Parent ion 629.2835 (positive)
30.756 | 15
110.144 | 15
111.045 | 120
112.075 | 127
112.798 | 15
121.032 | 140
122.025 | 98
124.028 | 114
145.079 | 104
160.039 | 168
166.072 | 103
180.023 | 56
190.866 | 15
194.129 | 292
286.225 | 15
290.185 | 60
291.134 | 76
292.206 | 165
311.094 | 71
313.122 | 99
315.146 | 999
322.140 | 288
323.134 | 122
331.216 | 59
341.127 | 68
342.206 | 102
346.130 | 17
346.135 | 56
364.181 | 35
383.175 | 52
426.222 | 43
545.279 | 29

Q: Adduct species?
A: [2M+H]+
Q: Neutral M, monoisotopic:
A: 314.1379
Q: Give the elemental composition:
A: C16H18N4O3
Q: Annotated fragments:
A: 315.146 C16H19N4O3+; 194.129 C10H16N3O+; 160.039 C9H6NO2+
Q: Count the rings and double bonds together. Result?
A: 10
Q: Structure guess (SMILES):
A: Cc1noc(C23CCCC2CN(C(=O)c2ccc(O)nc2)C3)n1
Q: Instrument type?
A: Bruker timsTOF Pro 2
Q: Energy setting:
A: 20/40/60 eV combined
Q: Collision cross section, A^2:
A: 240.8
